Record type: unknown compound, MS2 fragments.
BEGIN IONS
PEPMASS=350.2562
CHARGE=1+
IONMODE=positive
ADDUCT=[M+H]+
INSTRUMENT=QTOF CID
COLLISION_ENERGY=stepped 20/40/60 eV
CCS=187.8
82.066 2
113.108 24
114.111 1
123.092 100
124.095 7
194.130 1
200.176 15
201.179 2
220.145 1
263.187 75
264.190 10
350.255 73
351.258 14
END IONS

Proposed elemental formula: C18H31N5O2
Connectivity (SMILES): Cc1n[nH]c(C)c1C(C)C(=O)N1CCN(C(C)C(=O)NC(C)C)CC1
